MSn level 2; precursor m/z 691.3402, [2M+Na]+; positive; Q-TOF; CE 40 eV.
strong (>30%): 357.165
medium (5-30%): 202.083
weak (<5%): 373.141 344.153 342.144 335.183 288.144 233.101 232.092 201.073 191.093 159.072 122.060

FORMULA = C15H22N6O3
FRAGMENTS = 357.165 C15H22N6NaO3+
SMILES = COC1CC(c2ncn[nH]2)N(C(=O)COc2c(C)nn(C)c2C)C1
